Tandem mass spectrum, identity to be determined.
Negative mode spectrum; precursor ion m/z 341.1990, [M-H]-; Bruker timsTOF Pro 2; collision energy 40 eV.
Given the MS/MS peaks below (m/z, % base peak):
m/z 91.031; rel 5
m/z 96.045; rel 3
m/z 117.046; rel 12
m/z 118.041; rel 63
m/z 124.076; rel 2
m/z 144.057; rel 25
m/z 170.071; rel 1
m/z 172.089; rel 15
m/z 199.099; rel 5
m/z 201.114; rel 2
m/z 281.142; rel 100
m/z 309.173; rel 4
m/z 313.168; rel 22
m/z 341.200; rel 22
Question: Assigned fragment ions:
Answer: 313.168 C17H21N4O2-, 281.142 C16H17N4O-, 199.099 C11H11N4-, 172.089 C10H10N3-, 144.057 C8H6N3-, 118.041 C6H4N3-, 117.046 C7H5N2-, 91.031 C5H3N2-
Question: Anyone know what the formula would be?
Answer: C19H26N4O2
Question: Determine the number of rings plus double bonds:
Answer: 9
Question: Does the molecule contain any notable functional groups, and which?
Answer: amide, methoxy, aniline nitrogen, nitrile, pyridine, piperidine
Question: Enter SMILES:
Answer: COCCC1(C(=O)N2CCC(Nc3ccc(C#N)cn3)CC2)CCC1
